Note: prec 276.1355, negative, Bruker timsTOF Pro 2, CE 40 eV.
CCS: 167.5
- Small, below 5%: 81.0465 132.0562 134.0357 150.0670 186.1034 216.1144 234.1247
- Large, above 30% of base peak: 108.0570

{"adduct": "[M-H]-", "formula": "C14H19N3O3", "smiles": "CC(=O)Nc1cccnc1NC(=O)C1CCCOCC1"}
